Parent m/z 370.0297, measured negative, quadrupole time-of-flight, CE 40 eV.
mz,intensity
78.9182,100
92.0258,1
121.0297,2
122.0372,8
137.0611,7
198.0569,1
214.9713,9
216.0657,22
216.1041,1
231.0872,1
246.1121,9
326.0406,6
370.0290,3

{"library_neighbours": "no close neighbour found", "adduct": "[M-H]-", "neutral_mass": "371.0368", "formula": "C15H18BrNO5", "precursor_ion": "C15H17BrNO5-", "fragments": "216.0657 C12H10NO3-; 214.9713 C8H8BrO2-; 78.9182 Br-", "rdbe": "7", "smiles": "COc1cc(C(=O)NC2(C(=O)O)CCCC2)cc(OC)c1Br", "name": "1-(4-bromo-3,5-dimethoxybenzamido)cyclopentane-1-carboxylic acid"}
